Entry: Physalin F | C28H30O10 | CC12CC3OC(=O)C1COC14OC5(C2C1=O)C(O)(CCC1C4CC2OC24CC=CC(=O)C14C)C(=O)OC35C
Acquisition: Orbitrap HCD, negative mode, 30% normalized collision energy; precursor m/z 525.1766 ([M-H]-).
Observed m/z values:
497.1839 = 53
289.1085 = 18
261.1134 = 28
246.0602 = 49
193.0870 = 100
181.0505 = 27
175.0765 = 15
135.0450 = 91
129.0192 = 46
89.0242 = 18
71.0135 = 22
